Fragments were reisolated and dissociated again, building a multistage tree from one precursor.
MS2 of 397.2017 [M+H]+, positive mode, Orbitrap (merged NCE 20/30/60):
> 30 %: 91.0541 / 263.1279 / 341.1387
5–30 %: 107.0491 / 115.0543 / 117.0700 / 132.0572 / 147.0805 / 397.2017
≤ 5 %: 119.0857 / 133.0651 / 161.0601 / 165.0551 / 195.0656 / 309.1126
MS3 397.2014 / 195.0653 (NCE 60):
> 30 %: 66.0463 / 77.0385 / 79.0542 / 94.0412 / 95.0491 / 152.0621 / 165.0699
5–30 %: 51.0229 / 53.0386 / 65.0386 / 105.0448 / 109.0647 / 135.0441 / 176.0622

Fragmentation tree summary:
C24H29O5+, minus C14H18O gives C10H11O4+
formula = C24H28O5
class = Linear 1,3-diarylpropanoids / Chalcones and dihydrochalcones
smiles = C(=CC(=O)c1c(OC)cc(OC)c(CC=C(C)C)c1OC)c1ccc(OC)cc1
